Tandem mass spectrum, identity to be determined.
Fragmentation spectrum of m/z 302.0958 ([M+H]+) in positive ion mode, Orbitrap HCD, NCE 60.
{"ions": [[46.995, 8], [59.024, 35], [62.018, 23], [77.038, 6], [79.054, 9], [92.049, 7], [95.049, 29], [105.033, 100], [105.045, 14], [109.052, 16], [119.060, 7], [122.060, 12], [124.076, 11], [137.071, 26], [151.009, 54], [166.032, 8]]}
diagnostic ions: 105.033 = benzoyl
formula: C15H15N3O2S
rdbe: 10
smiles: COc1ccccc1NC(=S)NNC(=O)c1ccccc1
